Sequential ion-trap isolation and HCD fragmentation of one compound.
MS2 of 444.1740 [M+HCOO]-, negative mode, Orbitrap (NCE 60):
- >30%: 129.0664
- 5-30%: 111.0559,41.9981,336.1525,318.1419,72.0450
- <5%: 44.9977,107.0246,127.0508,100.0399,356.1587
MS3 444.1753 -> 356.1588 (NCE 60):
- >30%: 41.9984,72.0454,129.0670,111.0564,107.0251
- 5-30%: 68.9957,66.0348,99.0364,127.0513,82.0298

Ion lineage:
C20H25F3N3O5- -(C3H4O3)-> C17H21F3N3O2-
FORMULA: C19H24F3N3O3
SMILES: CC(=O)N1CC(O)CC1C(=O)NC1CN(CC(F)(F)F)CC1c1ccccc1
